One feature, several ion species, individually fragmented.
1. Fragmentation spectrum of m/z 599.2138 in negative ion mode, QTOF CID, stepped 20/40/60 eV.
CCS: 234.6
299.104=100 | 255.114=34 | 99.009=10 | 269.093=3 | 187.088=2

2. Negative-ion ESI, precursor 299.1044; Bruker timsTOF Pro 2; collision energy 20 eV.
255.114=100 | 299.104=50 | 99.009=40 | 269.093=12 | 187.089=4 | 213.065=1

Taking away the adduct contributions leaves 300.1105 from 599.2138 as [2M-H]-, 300.1117 from 299.1044 as [M-H]-.
formula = C16H16N2O4
fragments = from the [M-H]- precursor, 269.093 C15H13N2O3-, 255.114 C15H15N2O2-, 187.089 C11H11N2O-, 99.009 C4H3O3-
smiles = Cc1nc(-c2cccc(N3CC(C(=O)O)CC3=O)c2)oc1C
name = 1-[3-(4,5-dimethyl-1,3-oxazol-2-yl)phenyl]-5-oxopyrrolidine-3-carboxylic acid
